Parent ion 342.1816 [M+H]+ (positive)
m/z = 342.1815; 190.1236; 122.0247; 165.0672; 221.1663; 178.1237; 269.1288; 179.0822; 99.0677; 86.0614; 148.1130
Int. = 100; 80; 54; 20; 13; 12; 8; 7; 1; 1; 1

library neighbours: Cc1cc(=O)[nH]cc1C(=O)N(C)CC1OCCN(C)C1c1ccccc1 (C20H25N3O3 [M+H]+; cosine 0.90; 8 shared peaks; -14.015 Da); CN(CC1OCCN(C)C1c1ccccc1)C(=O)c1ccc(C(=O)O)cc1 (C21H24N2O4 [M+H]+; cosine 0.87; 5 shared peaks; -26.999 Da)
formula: C19H23N3O3
precursor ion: C19H24N3O3+
fragments: 221.1663 C13H21N2O+, 190.1236 C12H16NO+, 178.1237 C11H16NO+, 165.0672 C8H9N2O2+, 122.0247 C6H4NO2+
groups: amide; tertiary amine; benzene ring; pyridine; morpholine
smiles: CN(CC1OCCN(C)C1c1ccccc1)C(=O)c1ccc(O)nc1
instrument: Bruker timsTOF Pro 2
collision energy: 20 eV
ccs: 184.9
